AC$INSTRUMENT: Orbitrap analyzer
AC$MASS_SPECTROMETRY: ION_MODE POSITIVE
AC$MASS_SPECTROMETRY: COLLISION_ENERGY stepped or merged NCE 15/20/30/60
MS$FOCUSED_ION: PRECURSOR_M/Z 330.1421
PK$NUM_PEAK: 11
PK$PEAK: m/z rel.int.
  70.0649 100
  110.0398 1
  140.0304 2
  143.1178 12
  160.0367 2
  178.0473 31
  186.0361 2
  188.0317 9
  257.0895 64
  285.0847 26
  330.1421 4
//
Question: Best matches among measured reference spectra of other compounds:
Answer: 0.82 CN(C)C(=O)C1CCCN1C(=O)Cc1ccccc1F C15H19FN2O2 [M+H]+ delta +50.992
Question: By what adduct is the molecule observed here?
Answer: [M+H]+
Question: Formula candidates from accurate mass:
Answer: C15H18F3N3O2 (-0.9 ppm), C13H29ClNO2PS (+0.9 ppm), C11H24ClN3O6 (-1.6 ppm), C10H24FN5O2S2 (-2.2 ppm), C8H18F3N9S (-3.0 ppm); 25 CHNOPSFCl formulas within 5 ppm
Question: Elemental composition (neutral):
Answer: C15H18F3N3O2
Question: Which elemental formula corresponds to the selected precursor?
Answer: C15H19F3N3O2+
Question: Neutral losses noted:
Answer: C2H7N (dimethylamine or ethylamine) to 285.0847
Question: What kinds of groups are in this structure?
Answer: amide, pyridine, pyrrolidine, trifluoromethyl
Question: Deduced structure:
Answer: CN(C)C(=O)C1CCCN1C(=O)Cc1cccc(C(F)(F)F)n1
